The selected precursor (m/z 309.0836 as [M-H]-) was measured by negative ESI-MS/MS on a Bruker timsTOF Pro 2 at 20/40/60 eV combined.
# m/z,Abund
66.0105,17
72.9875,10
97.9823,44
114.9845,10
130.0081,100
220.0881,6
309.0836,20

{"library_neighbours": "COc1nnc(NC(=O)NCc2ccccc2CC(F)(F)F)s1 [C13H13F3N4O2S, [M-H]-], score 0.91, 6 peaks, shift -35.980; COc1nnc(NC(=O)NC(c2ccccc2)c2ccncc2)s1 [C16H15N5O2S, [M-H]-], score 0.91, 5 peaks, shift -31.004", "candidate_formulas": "C13H12F6N2 (+1.3 ppm), C13H15FN4O2S (+2.9 ppm), C14H24Cl2OS (-5.2 ppm), C6H15F4N6O2P (-6.9 ppm), C9H19Cl2F3N4 (-9.7 ppm); 59 CHNOPSFCl formulas within 10 ppm", "formula": "C13H15FN4O2S", "groups": "methoxy; urea; benzene ring; aryl fluoride", "smiles": "COc1nnc(NC(=O)NC(C)(C)c2cccc(F)c2)s1"}
